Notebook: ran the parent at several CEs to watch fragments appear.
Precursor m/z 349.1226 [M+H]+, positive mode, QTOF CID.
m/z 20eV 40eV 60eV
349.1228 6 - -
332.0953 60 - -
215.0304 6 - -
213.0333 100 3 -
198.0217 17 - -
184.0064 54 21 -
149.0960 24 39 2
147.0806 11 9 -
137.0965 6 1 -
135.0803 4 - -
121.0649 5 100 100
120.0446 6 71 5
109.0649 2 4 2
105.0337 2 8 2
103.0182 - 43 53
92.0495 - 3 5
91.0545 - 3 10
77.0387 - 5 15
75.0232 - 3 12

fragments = 332.0953 C17H18NO4S+, 198.0217 C8H8NO3S+, 184.0064 C7H6NO3S+, 149.0960 C10H13O+, 147.0806 C10H11O+, 121.0649 C8H9O+, 120.0446 C7H6NO+, 103.0182 C7H3O+
formula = C17H20N2O4S
smiles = CCOc1ccc(CNS(=O)(=O)c2ccc(C(N)=O)cc2)cc1C
